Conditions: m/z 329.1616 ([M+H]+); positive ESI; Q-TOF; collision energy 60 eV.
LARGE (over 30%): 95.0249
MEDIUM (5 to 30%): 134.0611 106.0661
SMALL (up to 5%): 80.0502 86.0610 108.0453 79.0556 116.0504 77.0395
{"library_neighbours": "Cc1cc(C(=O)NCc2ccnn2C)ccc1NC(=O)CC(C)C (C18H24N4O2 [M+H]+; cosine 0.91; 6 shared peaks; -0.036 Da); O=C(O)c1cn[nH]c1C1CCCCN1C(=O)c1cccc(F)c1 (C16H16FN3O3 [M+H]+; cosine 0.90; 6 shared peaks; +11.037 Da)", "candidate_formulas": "C17H20N4O3 (+2.4 ppm), C13H25FO8 (+3.0 ppm), C11H22F2N4O5 (-4.6 ppm), C17H23ClF2N2 (+7.7 ppm), C12H18F2N8O (-8.7 ppm); 44 CHNOPSFCl formulas within 10 ppm", "formula": "C17H20N4O3", "precursor_ion": "C17H21N4O3+", "rdbe": "10", "name": "N-methyl-4-[1-(propan-2-yl)-1H-pyrazole-5-carbonyl]-3,4-dihydro-2H-1,4-benzoxazine-2-carboxamide", "smiles": "N(C)C(=O)C1CN(C(=O)c2ccnn2C(C)C)c2ccccc2O1"}
